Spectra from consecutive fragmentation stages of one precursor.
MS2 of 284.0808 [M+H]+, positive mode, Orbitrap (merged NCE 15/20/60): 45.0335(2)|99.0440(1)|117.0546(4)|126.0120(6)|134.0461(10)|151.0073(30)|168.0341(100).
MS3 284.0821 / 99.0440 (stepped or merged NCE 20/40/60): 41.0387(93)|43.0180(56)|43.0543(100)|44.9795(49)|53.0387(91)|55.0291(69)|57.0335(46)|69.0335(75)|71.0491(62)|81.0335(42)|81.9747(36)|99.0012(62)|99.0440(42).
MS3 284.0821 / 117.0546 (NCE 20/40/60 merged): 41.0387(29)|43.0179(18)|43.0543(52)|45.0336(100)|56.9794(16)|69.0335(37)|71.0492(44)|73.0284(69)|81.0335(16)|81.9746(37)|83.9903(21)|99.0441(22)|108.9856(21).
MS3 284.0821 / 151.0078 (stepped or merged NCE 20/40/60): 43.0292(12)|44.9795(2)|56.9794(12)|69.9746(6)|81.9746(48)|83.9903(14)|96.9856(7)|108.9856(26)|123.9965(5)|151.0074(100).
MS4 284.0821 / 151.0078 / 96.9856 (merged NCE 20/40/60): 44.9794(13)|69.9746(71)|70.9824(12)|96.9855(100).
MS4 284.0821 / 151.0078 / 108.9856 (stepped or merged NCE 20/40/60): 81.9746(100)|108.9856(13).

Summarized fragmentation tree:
C10H14N5O3S+, minus C5H7N5OS gives C5H7O2+
C10H14N5O3S+, minus C5H5N5S gives C5H9O3+
C10H14N5O3S+, minus C5H11NO3 gives C5H3N4S+, minus C2H2N2 gives C3HN2S+
C10H14N5O3S+, minus C5H11NO3 gives C5H3N4S+, minus CH2N2 gives C4HN2S+
- Best-fit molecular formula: C10H13N5O3S
- Putative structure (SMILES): Nc1nc(S)c2ncn(C3CC(O)C(CO)O3)c2n1
